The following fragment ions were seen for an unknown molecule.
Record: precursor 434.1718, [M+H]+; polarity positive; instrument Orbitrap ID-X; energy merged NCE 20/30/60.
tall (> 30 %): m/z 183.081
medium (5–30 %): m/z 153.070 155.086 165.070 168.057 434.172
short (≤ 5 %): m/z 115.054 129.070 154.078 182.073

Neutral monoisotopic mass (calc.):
433.1638
Annotated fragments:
183.081 C13H11O+; 168.057 C12H8O+; 155.086 C12H11+
The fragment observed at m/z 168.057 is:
C12H8O+
Elemental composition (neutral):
C24H23N3O5
Equivalents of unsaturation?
15
Key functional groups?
tertiary amine, nitro, carbamate, benzene ring, piperazine
Write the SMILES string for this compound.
O=C(Oc1ccc([N+](=O)[O-])cc1)N1CCN(Cc2cccc(Oc3ccccc3)c2)CC1
